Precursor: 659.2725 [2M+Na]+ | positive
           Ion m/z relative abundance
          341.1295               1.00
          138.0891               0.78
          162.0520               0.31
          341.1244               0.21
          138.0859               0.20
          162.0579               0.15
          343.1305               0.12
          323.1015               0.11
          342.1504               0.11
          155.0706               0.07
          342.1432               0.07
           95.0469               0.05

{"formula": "C17H22N2O2S", "fragments": "341.1295 C17H22N2NaO2S+, 162.0520 C7H9NNaO2+, 138.0891 C6H13NNaO+, 95.0469 C4H8NaO+", "rdbe": "8", "smiles": "CN(CC(O)C1CC1)C(=O)NCCc1csc2ccccc12", "instrument": "Bruker timsTOF Pro 2", "collision_energy": "60 eV", "ccs": "243.3"}
